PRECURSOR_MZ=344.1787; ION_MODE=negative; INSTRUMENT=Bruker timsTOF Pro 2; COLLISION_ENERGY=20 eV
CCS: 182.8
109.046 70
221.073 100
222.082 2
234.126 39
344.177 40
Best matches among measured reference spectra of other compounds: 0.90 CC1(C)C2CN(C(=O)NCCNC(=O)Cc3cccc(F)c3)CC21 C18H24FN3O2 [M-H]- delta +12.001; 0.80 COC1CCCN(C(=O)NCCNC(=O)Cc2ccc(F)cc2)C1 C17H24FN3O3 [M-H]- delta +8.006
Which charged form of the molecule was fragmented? [M-H]-
Formula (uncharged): C19H24FN3O2
So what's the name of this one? N-{2-[(2,3,3a,4,7,7a-hexahydro-1H-isoindole-2-carbonyl)amino]ethyl}-2-(3-fluorophenyl)acetamide
Best-matching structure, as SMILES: O=C(Cc1cccc(F)c1)NCCNC(=O)N1CC2CC=CCC2C1
